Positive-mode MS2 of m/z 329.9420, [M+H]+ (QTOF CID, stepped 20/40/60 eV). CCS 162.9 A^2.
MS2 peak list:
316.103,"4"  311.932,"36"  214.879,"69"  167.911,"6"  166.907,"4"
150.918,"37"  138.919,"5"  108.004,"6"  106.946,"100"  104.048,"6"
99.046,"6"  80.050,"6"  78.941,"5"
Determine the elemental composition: C9H9Cl2NO4S2. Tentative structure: O=C(O)C1CC(NS(=O)(=O)c2cc(Cl)sc2Cl)C1.
